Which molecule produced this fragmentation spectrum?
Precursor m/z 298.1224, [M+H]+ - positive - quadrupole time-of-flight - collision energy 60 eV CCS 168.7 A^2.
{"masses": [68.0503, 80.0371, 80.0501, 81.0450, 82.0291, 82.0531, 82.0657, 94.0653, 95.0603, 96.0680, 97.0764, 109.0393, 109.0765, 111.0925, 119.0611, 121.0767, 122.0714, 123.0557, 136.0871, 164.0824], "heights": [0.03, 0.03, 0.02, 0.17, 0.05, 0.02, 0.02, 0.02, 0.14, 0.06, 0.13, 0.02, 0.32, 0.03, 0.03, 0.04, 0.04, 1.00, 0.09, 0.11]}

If [M+H]+ is correct, the neutral compound is 298.1224 - 1.0073 = 297.1151 Da.
Formula: C13H19N3O3S, +1.4 ppm, RDBE 6 (one of 32 candidates at 10 ppm).
Product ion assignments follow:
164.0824 C8H10N3O+, loss of C5H10O2S
136.0871 C7H10N3+, loss of C6H10O3S
123.0557 C6H7N2O+, loss of C7H13NO2S
122.0714 C6H8N3+, loss of C7H12O3S
97.0764 C5H9N2+, loss of C8H11NO3S
96.0680 C5H8N2+, loss of C8H12NO3S
95.0603 C5H7N2+, loss of C8H13NO3S
82.0291 C4H4NO+, loss of C9H16N2O2S
81.0450 C4H5N2+, loss of C9H15NO3S
Substructure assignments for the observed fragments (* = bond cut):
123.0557 *C(=O)c1cc(C)nn1C
97.0764 *c1cc(C)nn1C
96.0680 *c1cc(C)nn1C
95.0603 *c1cc(C)nn1C
Formula C13H19N3O3S - structure C=CCN(C(=O)c1cc(C)nn1C)C1CCS(=O)(=O)C1.
Stereo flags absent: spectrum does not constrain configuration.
